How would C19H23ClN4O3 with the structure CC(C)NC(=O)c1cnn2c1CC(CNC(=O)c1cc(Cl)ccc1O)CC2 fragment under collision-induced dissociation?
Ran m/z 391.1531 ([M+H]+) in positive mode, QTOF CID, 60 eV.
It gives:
Large (above 30% of base peak): 161.0716 [C9H9N2O+]
Medium (5-30%): 154.9903 [C7H4ClO2+]; 178.0982 [C9H12N3O+]
Small (below 5%): 99.0004 [C5H4Cl+]; 106.0659 [C7H8N+]; 126.9953 [C6H4ClO+]; 133.0768 [C8H9N2+]; 135.0925 [C8H11N2+]; 152.1187 [C8H14N3+]
Ion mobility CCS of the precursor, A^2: 190.3
